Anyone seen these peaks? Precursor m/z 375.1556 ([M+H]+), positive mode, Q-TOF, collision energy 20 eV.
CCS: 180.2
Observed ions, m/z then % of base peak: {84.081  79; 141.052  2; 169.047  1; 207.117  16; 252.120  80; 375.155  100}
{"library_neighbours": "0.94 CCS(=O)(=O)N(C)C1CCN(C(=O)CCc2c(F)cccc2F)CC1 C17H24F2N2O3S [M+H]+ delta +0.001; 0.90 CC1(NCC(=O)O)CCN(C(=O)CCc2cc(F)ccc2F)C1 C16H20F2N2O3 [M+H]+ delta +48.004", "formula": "C17H24F2N2O3S", "precursor_ion": "C17H25F2N2O3S+", "fragments": "252.120 C14H16F2NO+; 84.081 C5H10N+", "diagnostic_ions": "84.081 = tetrahydropyridinium (piperidine type)", "smiles": "c1(CCC(=O)N2CCC(N(CC)S(C)(=O)=O)CC2)c(F)cccc1F"}
